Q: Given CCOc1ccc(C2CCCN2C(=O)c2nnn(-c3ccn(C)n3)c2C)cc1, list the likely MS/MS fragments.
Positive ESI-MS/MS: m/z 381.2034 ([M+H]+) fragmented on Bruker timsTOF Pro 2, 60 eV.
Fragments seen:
STRONG (>30%): 91.055 [C7H7+] 93.045 107.050 [C7H7O+] 109.077 122.072 132.057 134.072 147.081 [C10H11O+]. MEDIUM (5-30%): 77.040 [C6H5+] 81.046 [C4H5N2+] 95.061 105.070 [C8H9+] 107.061 119.086 [C9H11+] 121.040 124.088 128.062 [C10H8+] 131.050 [C9H7O+] 212.083 213.091.
Ion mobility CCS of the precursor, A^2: 197.3
